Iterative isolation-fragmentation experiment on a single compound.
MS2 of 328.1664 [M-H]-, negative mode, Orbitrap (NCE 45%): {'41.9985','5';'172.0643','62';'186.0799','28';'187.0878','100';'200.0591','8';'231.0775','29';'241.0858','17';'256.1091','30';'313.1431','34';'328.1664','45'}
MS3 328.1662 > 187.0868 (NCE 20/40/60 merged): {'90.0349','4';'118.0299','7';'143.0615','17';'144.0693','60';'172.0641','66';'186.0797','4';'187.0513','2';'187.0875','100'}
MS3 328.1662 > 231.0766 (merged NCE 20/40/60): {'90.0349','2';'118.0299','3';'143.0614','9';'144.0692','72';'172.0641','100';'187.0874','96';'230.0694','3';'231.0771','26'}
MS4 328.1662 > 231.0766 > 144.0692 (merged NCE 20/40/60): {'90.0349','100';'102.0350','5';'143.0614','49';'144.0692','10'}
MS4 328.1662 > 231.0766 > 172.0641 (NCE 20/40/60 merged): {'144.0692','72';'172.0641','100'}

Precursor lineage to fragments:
C18H22N3O3- -(C7H11NO2)-> C11H11N2O-
Neutral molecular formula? C18H23N3O3
Enter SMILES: COc1cccc(-c2nc(C(=O)N3CCOCC3(C)C)c(C)[nH]2)c1
Proposed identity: 4-[2-(3-methoxyphenyl)-5-methyl-1H-imidazole-4-carbonyl]-3,3-dimethylmorpholine
